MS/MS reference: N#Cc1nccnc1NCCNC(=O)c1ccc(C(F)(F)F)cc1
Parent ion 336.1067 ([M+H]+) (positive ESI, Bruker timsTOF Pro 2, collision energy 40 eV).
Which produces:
- over 30%: 173.022 / 145.026
- 5 to 30%: 216.064
- up to 5%: 147.067 / 125.072 / 107.073
Ion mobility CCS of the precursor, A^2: 179.4
